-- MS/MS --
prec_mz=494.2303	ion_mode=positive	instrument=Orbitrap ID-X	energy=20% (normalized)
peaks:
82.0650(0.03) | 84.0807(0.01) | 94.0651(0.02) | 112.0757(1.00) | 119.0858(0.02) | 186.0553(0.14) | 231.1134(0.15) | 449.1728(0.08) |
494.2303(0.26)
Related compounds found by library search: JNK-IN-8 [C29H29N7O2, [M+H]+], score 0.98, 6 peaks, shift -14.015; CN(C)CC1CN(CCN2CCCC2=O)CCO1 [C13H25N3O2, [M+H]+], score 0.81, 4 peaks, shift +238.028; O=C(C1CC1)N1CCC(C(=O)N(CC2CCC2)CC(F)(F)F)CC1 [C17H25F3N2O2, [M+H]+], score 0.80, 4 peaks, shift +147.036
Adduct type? [M+H]+
Neutral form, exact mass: 493.2226
Which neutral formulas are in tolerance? C28H27N7O2 (+0.8 ppm), C20H31N9O4S (+2.1 ppm), C22H37FNO8P (-2.1 ppm), C20H31F4N7OS (-3.4 ppm), C19H35N5O8S (+4.8 ppm); 112 CHNOPSFCl formulas within 5 ppm
Identify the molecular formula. C28H27N7O2
Which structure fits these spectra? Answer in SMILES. CN(C)CC=CC(=O)Nc1cccc(C(=O)Nc2ccc(Nc3nccc(-c4cccnc4)n3)cc2)c1
Which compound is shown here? JNK-IN-7
